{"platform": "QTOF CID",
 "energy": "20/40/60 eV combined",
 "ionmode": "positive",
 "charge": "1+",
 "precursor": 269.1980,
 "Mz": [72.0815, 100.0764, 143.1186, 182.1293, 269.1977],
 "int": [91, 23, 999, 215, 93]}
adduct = [M+H]+
formula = C13H24N4O2
rdbe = 4
groups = amide, tertiary amine
smiles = CC(C)NC(=O)CN(C)Cc1nnc(C(C)(C)C)o1
